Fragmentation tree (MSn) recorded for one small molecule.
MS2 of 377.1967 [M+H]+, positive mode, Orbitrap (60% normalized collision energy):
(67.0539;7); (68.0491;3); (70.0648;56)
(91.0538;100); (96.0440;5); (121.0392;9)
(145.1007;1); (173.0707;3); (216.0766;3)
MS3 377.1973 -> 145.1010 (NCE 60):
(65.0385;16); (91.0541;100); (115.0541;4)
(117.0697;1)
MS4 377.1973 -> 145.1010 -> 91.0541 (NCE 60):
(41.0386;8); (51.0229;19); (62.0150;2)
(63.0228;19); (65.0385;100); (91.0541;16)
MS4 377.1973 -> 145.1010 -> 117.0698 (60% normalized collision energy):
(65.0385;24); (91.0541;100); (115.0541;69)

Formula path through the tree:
C22H25N4O2+ -(C11H12N4O2)-> C11H13+ -(C4H6)-> C7H7+
C22H25N4O2+ -(C11H12N4O2)-> C11H13+ -(C2H4)-> C9H9+
Chemical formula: C22H24N4O2
Annotated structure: N#Cc1ccc(OC2CCN(C(=O)NC(c3ccccc3)C3CCC3)C2)nc1
